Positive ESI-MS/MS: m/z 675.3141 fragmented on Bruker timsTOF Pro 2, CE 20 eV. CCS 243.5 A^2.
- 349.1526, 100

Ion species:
[2M+Na]+
So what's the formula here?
C19H22N2O3
Formula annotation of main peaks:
349.1526 C19H22N2NaO3+
